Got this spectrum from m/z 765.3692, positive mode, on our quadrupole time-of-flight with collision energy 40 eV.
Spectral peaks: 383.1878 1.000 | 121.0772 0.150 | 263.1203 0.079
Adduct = [2M+H]+
Fragments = 383.1878 C21H24FN4O2+
Formula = C21H23FN4O2
Smiles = CN1C(=O)CC(C(=O)N2CCN(c3ccccc3F)CC2)C1c1cccnc1
